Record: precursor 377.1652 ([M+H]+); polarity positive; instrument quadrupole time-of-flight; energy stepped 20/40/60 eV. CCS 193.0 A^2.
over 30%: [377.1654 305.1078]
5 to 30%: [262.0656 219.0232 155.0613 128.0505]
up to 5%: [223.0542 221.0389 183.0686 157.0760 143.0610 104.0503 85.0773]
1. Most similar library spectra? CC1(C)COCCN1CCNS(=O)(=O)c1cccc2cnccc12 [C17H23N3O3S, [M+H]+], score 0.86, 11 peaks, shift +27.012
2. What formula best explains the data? C18H24N4O3S
3. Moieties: tertiary amine, sulfonamide, benzene ring, morpholine, pyrimidine
4. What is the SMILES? CC1(C)COCCN1CCNS(=O)(=O)c1cnc(-c2ccccc2)nc1
